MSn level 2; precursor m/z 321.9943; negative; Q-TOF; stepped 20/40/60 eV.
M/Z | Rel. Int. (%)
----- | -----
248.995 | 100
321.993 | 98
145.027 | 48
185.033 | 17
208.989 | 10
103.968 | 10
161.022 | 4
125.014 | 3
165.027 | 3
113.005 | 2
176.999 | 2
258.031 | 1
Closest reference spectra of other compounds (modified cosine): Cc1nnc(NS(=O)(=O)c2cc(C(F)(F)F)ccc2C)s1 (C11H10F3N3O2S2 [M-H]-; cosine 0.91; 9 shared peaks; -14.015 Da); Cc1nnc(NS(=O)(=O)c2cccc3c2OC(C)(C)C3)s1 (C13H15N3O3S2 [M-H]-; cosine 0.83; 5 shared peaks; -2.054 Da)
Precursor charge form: [M-H]-
Formula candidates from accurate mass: C10H8F3N3O2S2 (+1.8 ppm), C9H10ClF4NO3S (+3.0 ppm), C10H11FNO6PS (-4.0 ppm); 82 CHNOPSFCl formulas within 10 ppm
Which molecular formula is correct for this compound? C10H8F3N3O2S2
Product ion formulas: 208.989 C7H4F3O2S-; 145.027 C7H4F3-
Suggested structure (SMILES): Cc1nnc(NS(=O)(=O)c2ccccc2C(F)(F)F)s1
Compound: N-(5-methyl-1,3,4-thiadiazol-2-yl)-2-(trifluoromethyl)benzene-1-sulfonamide
